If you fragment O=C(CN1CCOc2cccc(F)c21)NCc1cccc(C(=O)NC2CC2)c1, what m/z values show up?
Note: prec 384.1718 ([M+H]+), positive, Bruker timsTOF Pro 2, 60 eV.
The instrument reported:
LARGE (30-100%): m/z 138.0357 [C7H5FNO+]	166.0670 [C9H9FNO+]
MEDIUM (5-30%): m/z 151.0439 [C8H6FNO+]
SMALL (0-5%): m/z 83.0296 [C5H4F+]	91.0542 [C7H7+]	109.0451 [C7H6F+]	111.0246 [C6H4FO+]	118.0317	125.0400 [C7H6FO+]	138.0721 [C8H9FN+]	150.0359 [C8H5FNO+]	164.0512 [C9H7FNO+]
